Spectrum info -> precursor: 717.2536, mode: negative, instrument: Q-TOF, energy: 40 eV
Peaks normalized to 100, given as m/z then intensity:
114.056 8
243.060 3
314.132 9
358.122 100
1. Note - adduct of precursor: [2M-H]-
2. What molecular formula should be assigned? C18H21N3O3S
3. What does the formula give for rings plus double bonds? 10
4. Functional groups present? carboxylic acid; amide; benzene ring; piperidine; pyrrolidine; thiazole
5. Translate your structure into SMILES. O=C(O)C1CCCN1C(=O)C1CCN(c2nc3ccccc3s2)CC1
6. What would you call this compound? 1-[1-(1,3-benzothiazol-2-yl)piperidine-4-carbonyl]pyrrolidine-2-carboxylic acid
